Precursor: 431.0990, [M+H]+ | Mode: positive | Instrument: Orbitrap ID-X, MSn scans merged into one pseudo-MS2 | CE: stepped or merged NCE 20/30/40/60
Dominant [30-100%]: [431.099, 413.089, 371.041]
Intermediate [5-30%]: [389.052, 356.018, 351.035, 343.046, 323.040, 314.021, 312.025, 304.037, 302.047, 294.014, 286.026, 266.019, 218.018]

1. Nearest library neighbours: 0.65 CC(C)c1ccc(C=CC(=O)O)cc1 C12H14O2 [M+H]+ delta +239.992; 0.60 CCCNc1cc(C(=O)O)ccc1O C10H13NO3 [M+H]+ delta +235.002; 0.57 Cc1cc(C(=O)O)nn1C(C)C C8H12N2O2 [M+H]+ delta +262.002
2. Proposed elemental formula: C17H17F3N4O4S
3. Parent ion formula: C17H18F3N4O4S+
4. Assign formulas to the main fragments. 413.089 C17H16F3N4O3S+, 389.052 C14H12F3N4O4S+
5. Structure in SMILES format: c1(Cc2sc3c(c2C(=O)O)c(=O)n(C)c(=O)n3C(C)C)c(C(F)(F)F)n[nH]c1C
